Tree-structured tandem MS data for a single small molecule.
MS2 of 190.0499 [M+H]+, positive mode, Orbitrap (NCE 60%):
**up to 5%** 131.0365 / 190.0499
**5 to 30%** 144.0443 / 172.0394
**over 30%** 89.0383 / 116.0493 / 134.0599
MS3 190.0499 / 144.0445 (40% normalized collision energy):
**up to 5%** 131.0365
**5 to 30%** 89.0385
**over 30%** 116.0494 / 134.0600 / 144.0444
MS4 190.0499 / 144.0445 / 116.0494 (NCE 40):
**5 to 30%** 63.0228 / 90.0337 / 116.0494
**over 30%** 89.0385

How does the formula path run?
C10H8NO3+, minus CH2O2 gives C9H6NO+, minus CO gives C8H6N+
Formula	C10H7NO3
Smiles	O=C(O)c1ccc2cccnc2c1O
